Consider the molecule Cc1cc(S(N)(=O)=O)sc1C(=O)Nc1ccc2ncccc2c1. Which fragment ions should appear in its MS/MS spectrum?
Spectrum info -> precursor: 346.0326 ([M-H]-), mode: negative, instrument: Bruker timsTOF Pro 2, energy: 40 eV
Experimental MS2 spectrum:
70.9961, 12; 77.9651, 2 "NO2S-"; 78.0347, 5; 103.9811, 10; 175.9848, 100 "C5H6NO2S2-"
CCS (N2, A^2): 180.7
